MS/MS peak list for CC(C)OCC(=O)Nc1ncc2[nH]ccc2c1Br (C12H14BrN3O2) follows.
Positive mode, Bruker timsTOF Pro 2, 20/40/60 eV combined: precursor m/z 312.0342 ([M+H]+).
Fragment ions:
106.0530 4
116.0373 8 C7H4N2+
117.0448 6 C7H5N2+
118.0527 10 C7H6N2+
119.0605 6 C7H7N2+
133.0638 8
143.0481 4
144.0559 17 C8H6N3+
194.9554 20 C7H4BrN2+
211.9821 18 C7H7BrN3+
212.9777 3
221.9663 9 C8H5BrN3+
223.9816 27 C8H7BrN3+
251.9769 100 C9H7BrN3O+
269.9876 9 C9H9BrN3O2+
312.0345 26 C12H15BrN3O2+
CCS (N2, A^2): 159.8
